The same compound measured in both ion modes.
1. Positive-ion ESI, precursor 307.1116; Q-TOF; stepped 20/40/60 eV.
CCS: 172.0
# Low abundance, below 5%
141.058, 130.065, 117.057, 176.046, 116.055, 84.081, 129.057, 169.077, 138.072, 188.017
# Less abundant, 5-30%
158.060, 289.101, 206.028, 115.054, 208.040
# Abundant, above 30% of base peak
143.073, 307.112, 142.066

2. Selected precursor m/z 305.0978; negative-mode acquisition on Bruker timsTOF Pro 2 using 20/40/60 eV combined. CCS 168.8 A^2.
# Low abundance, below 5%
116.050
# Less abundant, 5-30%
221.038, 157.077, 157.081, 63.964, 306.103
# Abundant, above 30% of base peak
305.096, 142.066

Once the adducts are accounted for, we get 306.1043 from 307.1116 as [M+H]+; 306.1051 from 305.0978 as [M-H]-.
Formula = C15H18N2O3S
Fragments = from the [M+H]+ precursor, 289.101 C15H17N2O2S+; 206.028 C10H8NO2S+; 143.073 C10H9N+; 142.066 C10H8N+; 130.065 C9H8N+
Smiles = c1ccnc2ccc(C)c(S(=O)(=O)NCC(O)C3CC3)c12
